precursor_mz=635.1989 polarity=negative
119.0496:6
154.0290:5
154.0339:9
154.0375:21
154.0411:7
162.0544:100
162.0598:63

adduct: [2M-H]-
formula: C16H18N2O3S
fragments: 162.0544 C9H8NO2-; 154.0339 C7H8NOS-; 119.0496 C8H7O-
smiles: O=C(NCCc1cccc(O)c1)c1cnc(C2CCCO2)s1
instrument: Bruker timsTOF Pro 2
collision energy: 60 eV
ccs: 237.0
